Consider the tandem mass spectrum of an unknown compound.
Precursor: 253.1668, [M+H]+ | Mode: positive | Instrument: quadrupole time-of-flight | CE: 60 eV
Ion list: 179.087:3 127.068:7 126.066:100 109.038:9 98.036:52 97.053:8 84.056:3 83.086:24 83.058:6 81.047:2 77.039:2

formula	C12H20N4O2
smiles	O=C(NCCCc1n[nH]c(=O)[nH]1)C1CCCCC1
